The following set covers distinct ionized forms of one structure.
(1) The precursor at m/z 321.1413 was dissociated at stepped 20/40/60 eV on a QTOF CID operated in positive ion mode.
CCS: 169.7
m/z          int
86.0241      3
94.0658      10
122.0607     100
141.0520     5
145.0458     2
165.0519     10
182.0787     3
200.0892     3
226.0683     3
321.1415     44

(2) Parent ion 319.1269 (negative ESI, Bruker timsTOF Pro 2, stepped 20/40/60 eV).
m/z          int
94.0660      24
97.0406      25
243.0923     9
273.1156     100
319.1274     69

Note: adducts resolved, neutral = 320.1340 from 321.1413 as [M+H]+, 320.1342 from 319.1269 as [M-H]-.
1. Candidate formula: C17H18F2N2O2
2. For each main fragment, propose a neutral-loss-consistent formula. from the [M-H]- precursor, 273.1156 C16H16FNO2-, 243.0923 C17H11N2-, 94.0660 C6H8N-
3. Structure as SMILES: Cc1cc(C)c(C(=O)N2CC(O)CC2c2ccc(F)c(F)c2)[nH]1
4. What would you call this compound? 5-(3,4-difluorophenyl)-1-(3,5-dimethyl-1H-pyrrole-2-carbonyl)pyrrolidin-3-ol
